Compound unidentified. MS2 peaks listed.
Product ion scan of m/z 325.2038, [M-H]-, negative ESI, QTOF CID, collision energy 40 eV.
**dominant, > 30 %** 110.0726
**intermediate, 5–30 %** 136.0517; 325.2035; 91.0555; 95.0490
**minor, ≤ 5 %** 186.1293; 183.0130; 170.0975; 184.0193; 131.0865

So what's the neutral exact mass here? 326.2107. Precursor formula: C19H25N4O-. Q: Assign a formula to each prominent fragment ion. 136.0517 C6H6N3O-; 110.0726 C5H8N3-; 91.0555 C7H7-. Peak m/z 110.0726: C5H8N3-. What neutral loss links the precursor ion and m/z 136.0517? C13H19N. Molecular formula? C19H26N4O. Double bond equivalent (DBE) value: 9. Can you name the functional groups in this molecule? urea; benzene ring; piperidine; pyrazole. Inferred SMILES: Cc1cnn(C)c1NC(=O)N1CCC(C)(C)C(c2ccccc2)C1.
